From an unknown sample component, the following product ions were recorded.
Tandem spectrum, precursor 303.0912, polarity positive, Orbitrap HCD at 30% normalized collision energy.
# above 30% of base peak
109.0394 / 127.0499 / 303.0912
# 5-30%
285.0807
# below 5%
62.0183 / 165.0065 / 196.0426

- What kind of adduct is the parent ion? [M+H]+
- Precursor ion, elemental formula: C14H15N4O2S+
- Fragment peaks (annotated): 285.0807 C14H13N4OS+; 109.0394 C5H5N2O+
- From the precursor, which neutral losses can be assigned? H2O (water) to 285.0807
- Which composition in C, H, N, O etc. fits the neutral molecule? C14H14N4O2S
- Which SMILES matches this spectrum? COc1ccc(C)c2sc(NC(=O)c3ccn(C)n3)nc12
